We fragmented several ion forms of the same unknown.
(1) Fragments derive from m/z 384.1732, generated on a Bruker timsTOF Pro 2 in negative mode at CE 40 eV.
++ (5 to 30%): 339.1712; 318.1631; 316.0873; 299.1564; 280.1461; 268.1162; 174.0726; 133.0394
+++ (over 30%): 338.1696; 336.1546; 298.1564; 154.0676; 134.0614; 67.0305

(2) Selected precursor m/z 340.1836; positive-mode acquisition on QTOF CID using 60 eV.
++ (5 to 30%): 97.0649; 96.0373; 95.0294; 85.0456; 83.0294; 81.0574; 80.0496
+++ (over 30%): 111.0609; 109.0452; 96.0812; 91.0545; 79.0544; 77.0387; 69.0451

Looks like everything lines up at 339.1750 from 384.1732 as [M+HCOO]-; 339.1763 from 340.1836 as [M+H]+ neutral.
Q: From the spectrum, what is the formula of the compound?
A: C17H23F2N3O2
Q: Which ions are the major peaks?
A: from the [M+HCOO]- precursor, 338.1696 C17H22F2N3O2-; 298.1564 C17H20N3O2-; 154.0676 C8H9FNO-; 134.0614 C8H8NO-; 67.0305 C3H3N2-
Q: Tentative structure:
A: C1(NC(=O)C2CC3(C2)CC(F)(F)C3)CC(Cn2ccnc2)CC1O
